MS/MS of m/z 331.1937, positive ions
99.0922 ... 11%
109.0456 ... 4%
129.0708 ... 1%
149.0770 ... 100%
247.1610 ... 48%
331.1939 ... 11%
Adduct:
[M+H]+
Possible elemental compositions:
C15H24F2N4O2 (-0.9 ppm), C10H25ClF2N8 (+1.7 ppm), C18H23FN4O (+2.5 ppm); 29 CHNOPSFCl formulas within 10 ppm
Elemental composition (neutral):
C18H23FN4O
Proposed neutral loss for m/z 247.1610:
C3H4N2O
Give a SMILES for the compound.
C1(c2ccc(F)cc2)CC1CN1CCN(C)C(c2nc(C)no2)C1
Annotated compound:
4-{[2-(4-fluorophenyl)cyclopropyl]methyl}-1-methyl-2-(3-methyl-1,2,4-oxadiazol-5-yl)piperazine
Instrument:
Bruker timsTOF Pro 2
Which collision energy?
20 eV
CCS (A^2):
184.4
